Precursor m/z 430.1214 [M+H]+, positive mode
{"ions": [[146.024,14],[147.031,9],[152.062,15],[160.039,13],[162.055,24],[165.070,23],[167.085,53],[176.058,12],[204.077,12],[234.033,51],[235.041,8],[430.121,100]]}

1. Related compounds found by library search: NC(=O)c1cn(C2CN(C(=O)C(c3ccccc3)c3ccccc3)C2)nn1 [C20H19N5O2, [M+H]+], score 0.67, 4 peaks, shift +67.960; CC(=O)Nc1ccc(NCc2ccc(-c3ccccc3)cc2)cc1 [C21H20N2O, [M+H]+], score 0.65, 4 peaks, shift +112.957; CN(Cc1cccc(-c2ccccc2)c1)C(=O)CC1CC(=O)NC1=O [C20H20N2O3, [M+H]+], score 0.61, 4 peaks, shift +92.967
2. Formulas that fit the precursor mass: C24H19N3O3S (-1.4 ppm), C11H24ClN9O3S2 (+2.1 ppm), C24H17ClFN5 (-3.6 ppm), C14H28N3O6PS2 (-3.7 ppm), C16H17F6N3O4 (+4.2 ppm); 117 CHNOPSFCl formulas within 5 ppm
3. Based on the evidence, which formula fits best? C24H19N3O3S
4. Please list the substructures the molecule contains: ketone; thioether; benzene ring
5. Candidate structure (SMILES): Cn1c(SCC(=O)c2ccc(-c3ccccc3)cc2)nnc1-c1ccc2c(c1)OCO2
6. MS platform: Orbitrap ID-X, MSn scans merged into one pseudo-MS2
7. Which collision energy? NCE 20/40/60 merged
